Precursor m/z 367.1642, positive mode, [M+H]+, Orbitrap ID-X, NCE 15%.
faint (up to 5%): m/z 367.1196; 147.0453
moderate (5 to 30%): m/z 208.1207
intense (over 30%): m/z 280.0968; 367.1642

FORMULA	C21H22N2O4
FRAGMENTS	280.0968 C17H14NO3+; 208.1207 C11H16N2O2+
RDBE	12
GROUPS	amide, benzene ring, morpholine
SMILES	Cc1c(NC(=O)c2ccc3c(c2)CCO3)cccc1C(=O)N1CCOCC1
